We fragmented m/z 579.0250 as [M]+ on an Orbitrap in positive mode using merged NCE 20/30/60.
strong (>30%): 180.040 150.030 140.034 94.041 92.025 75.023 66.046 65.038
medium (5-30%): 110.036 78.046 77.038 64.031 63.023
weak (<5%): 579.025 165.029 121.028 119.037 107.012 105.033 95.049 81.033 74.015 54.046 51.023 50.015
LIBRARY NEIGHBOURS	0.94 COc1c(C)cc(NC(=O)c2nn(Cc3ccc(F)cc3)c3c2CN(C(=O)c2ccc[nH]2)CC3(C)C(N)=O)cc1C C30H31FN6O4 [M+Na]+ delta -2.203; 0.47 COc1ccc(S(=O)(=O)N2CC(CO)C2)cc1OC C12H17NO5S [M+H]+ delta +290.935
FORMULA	C20H15N6O11S2+
FRAGMENTS	140.034 C6H6NO3+; 78.046 C6H6+; 75.023 C6H3+
SMILES	COc1cc([N+](=O)[O-])ccc1-[n+]1nc(-c2ccc(S(=O)(=O)O)cc2S(=O)(=O)O)nn1-c1ccc([N+](=O)[O-])cc1
NAME	WST-8
